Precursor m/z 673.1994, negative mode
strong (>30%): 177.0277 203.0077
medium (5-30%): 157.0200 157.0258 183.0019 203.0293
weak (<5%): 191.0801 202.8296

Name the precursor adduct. [2M-H]-. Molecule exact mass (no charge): 337.1038. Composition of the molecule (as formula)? C16H14F3N3O2. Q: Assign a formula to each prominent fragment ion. 203.0077 C7H2F3N2O2-; 177.0277 C6H4F3N2O-. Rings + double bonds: 10. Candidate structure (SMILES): O=C(NCC1Cc2ccccc21)Nc1cc(C(F)(F)F)c[nH]c1=O. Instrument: Bruker timsTOF Pro 2. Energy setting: 60 eV. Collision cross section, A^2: 241.6.
